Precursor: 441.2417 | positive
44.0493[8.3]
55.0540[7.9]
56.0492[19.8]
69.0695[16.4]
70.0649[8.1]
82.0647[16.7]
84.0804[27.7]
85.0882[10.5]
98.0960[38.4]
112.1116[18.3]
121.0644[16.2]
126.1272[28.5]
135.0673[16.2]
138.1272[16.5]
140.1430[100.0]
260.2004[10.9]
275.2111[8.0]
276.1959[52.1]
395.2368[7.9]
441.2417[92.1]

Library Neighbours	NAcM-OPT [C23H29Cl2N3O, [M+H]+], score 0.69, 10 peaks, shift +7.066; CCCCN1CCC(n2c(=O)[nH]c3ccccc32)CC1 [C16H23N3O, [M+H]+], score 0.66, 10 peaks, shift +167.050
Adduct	[M+H]+
Neutral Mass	440.2345
Candidate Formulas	C22H36N2O5S (-0.2 ppm), C20H30F2N6O3 (-0.7 ppm), C23H32N6OS (-3.2 ppm), C18H30ClFN10 (+3.8 ppm), C18H29F5N6O (+4.8 ppm); 57 CHNOPSFCl formulas within 5 ppm
Formula	C22H36N2O5S
Fragments	276.1959 C17H26NO2+, 140.1430 C9H18N+, 126.1272 C8H16N+, 98.0960 C6H12N+, 84.0804 C5H10N+
Name	tirofiban
Smiles	N(C(Cc1ccc(OCCCCC2CCNCC2)cc1)C(=O)O)S(=O)(=O)CCCC
Instrument	Orbitrap ID-X
Collision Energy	NCE 20/45/60 merged
